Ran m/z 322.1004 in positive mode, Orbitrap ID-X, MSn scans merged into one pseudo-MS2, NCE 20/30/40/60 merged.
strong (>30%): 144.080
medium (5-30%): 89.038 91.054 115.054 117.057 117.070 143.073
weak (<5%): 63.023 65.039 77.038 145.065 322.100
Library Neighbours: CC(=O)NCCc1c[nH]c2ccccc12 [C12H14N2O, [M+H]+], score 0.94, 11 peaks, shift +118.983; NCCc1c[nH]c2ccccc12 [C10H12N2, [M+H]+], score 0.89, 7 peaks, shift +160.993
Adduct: [M+H]+
Neutral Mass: 321.0936
Candidate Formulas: C17H17ClFNO2 (-0.2 ppm), C18H15N3OS (-1.4 ppm), C12H18Cl2FN5 (+2.5 ppm); 28 CHNOPSFCl formulas within 5 ppm
Formula: C18H15N3OS
Precursor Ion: C18H16N3OS+
Diagnostic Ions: 77.038 = phenyl
Smiles: c1ccc2sc(C(=O)NCCc3c[nH]c4ccccc34)nc2c1
